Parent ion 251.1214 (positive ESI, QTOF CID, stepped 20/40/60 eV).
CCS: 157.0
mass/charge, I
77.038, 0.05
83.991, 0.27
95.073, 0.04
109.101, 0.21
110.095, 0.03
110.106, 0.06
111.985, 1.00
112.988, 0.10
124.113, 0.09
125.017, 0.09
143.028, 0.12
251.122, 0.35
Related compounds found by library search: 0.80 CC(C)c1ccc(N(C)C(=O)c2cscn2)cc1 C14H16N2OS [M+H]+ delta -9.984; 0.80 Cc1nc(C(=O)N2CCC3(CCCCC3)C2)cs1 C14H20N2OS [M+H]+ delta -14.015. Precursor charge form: [M+H-CH3OH]+. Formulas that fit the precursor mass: C14H22N2O2S (+0.5 ppm), C12H27O3PS (-5.4 ppm), C7H19FN8OS (+6.0 ppm), C13H27ClO2S (-6.0 ppm); 23 CHNOPSFCl formulas within 10 ppm. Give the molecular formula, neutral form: C14H22N2O2S. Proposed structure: CCC1(CC)C(OC)CC1N(C)C(=O)c1cscn1.
